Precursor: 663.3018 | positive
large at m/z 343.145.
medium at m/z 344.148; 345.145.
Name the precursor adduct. [2M+Na]+
Anyone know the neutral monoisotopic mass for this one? 320.1558
Which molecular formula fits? C17H24N2O2S
Product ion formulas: 343.145 C17H24N2NaO2S+
Instrument: Bruker timsTOF Pro 2
Which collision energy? 40 eV
CCS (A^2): 250.1
